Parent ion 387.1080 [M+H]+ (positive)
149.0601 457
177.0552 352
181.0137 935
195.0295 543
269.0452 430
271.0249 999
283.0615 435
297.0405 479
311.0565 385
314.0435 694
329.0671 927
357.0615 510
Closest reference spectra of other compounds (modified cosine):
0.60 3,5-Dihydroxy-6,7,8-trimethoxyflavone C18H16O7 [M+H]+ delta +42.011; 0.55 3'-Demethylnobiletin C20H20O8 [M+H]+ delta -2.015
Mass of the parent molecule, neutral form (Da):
386.1002
Possible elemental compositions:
C20H18O8 (+1.4 ppm), C21H14N4O4 (-2.0 ppm), C9H21ClF2N4O8 (-2.3 ppm), C14H20ClN6O3P (-4.1 ppm), C14H19N4O7P (+4.1 ppm); 83 CHNOPSFCl formulas within 5 ppm
MolecularFormula:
C20H18O8
Exercise: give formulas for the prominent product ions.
357.0615 C18H13O8+, 329.0671 C17H13O7+, 149.0601 C9H9O2+
What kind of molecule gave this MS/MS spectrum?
O-methylated isoflavonoids
Biosynthetic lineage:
Shikimates and Phenylpropanoids > Isoflavonoids > Isoflavones
SMILES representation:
COc1cc(-c2coc3cc4c(c(OC)c3c2=O)OCO4)cc(OC)c1OC
Putative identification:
Irisflorentin
Instrument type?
Orbitrap ID-X
CE:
NCE 60%
